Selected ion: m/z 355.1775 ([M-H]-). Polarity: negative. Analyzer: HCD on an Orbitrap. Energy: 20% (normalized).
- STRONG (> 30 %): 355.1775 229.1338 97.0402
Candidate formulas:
C19H24N4O3 (-0.2 ppm), C19H32O2S2 (+1.1 ppm), C16H25FN4O4 (-3.4 ppm), C12H21FN10O2 (+4.2 ppm); 26 CHNOPSFCl formulas within 5 ppm
Empirical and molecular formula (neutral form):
C19H24N4O3
Looking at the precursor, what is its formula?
C19H23N4O3-
SMILES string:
Cc1cc(NC(=O)CN2CCC(NC(=O)c3ccccc3C)CC2)no1
Name:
2-methyl-N-(1-{[(5-methyl-1,2-oxazol-3-yl)carbamoyl]methyl}piperidin-4-yl)benzamide
